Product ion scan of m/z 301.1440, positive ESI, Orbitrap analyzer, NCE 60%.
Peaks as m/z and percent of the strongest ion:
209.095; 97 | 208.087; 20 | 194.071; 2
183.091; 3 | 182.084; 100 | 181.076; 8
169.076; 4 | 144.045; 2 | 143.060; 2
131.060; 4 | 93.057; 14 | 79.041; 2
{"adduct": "[M+H]+", "formula": "C19H16N4", "smiles": "c1cncc(CNc2ccc(-c3cn4ccccc4n3)cc2)c1"}
